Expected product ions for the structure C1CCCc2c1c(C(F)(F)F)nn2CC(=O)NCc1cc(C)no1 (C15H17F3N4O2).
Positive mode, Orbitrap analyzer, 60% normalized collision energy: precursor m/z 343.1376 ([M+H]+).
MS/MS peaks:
42.0340 11 C2H4N+
68.0495 37 C4H6N+
79.0543 6
96.0445 100 C5H6NO+
109.0450 7
127.0355 7
133.0762 5 C8H9N2+
141.0262 11 C6H3F2N2+
156.0622 6 C8H8F2N+
157.0574 7 C7H7F2N2+
161.0324 23 C6H4F3N2+
171.0733 12 C8H9F2N2+
175.0482 12 C7H6F3N2+
183.0732 12 C9H9F2N2+
185.0889 7 C9H11F2N2+
203.0795 93 C9H10F3N2+
